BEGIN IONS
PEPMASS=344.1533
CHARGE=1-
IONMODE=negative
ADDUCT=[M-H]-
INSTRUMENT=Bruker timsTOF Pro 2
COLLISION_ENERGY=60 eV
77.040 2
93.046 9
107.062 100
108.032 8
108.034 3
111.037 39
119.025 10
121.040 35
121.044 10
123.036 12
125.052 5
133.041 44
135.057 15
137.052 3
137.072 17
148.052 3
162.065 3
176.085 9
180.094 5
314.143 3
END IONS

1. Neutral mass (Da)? 345.1601
2. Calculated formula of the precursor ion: C17H19FN5O2-
3. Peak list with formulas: 137.072 C7H9N2O-, 133.041 C7H5N2O-, 123.036 C6H4FN2-, 121.040 C6H5N2O-, 119.025 C6H3N2O-, 111.037 C5H4FN2-, 107.062 C6H7N2-, 93.046 C5H5N2-
4. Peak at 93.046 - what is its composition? C5H5N2-
5. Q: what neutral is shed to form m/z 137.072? C10H10FN3O
6. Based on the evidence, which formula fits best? C17H20FN5O2
7. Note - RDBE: 10
8. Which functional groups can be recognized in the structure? amide; pyridine; piperazine; pyrazole; aryl fluoride
9. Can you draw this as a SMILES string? O=C(c1c[nH]nc1C1CCOC1)N1CCN(c2ccc(F)cn2)CC1
